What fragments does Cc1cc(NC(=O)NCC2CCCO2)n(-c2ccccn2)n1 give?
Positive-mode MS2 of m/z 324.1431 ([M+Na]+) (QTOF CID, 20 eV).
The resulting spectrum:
[324.146, 1000]  [197.081, 687]  [183.077, 431]  [223.069, 406]  [223.059, 389]  [164.105, 76]
